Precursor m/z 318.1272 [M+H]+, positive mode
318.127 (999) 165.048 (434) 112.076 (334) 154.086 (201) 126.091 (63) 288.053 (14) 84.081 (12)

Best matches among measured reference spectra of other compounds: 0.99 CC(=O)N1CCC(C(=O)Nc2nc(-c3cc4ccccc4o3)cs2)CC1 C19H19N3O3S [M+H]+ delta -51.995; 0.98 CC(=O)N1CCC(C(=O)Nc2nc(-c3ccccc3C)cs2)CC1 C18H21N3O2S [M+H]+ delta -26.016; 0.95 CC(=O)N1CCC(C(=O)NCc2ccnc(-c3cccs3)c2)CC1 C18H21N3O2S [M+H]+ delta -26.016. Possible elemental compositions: C16H19N3O2S (+0.4 ppm), C24H15N (-1.7 ppm), C14H21FNO4P (+2.2 ppm), C11H14F3N7O (-4.0 ppm); 24 CHNOPSFCl formulas within 5 ppm. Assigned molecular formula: C16H19N3O2S. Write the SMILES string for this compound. CC(=O)N1CCC(C(=O)Nc2nc3c(C)cccc3s2)CC1. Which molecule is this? 1-acetyl-N-(4-methyl-1,3-benzothiazol-2-yl)piperidine-4-carboxamide. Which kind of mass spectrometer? Orbitrap ID-X. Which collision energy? NCE 20%.
